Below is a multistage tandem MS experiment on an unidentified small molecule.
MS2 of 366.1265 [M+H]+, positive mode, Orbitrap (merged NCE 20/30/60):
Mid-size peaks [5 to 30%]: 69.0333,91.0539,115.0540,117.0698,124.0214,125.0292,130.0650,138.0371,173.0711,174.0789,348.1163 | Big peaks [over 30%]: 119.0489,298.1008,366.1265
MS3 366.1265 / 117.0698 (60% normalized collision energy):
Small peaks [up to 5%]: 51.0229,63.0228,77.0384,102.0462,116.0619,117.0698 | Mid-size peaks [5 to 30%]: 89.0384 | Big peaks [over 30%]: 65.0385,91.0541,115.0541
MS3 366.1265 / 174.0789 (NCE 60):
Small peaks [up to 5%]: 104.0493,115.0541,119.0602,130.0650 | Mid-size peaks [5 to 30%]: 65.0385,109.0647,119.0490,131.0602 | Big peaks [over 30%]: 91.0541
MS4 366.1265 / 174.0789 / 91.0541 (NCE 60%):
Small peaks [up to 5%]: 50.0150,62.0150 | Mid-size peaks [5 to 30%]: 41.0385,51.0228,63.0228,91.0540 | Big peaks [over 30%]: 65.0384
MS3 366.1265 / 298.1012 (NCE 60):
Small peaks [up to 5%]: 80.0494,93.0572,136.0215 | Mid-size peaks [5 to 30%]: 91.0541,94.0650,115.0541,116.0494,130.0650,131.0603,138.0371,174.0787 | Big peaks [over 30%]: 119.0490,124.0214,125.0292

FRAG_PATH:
C20H20N3O2S+, minus C10H10NOS gives C10H10N2O+, minus C3H3N2O gives C7H7+
C20H20N3O2S+, minus C4H4O gives C16H16N3OS+
{"formula": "C20H19N3O2S", "class": "Benzene and substituted derivatives / Anilides", "smiles": "Cc1ccccc1-c1nnc(CSc2ccc(NC(=O)C3CC3)cc2)o1", "name": "N-[4-({[5-(2-METHYLPHENYL)-1,3,4-OXADIAZOL-2-YL]METHYL}SULFANYL)PHENYL]CYCLOPROPANECARBOXAMIDE"}
